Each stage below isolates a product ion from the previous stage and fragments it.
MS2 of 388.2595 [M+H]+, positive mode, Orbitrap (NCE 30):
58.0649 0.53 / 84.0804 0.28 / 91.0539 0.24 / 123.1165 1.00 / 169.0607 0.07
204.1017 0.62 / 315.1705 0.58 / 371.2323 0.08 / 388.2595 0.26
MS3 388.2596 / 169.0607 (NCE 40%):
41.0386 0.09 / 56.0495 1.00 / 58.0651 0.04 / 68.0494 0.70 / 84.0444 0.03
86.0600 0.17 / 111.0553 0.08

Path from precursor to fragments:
C22H34N3O3+, minus C15H25N gives C7H9N2O3+
- What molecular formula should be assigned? C22H33N3O3
- Predicted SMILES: CC1OCC(=O)N(Cc2ccccc2)C1C(=O)NC1CC(C)(C)NC(C)(C)C1
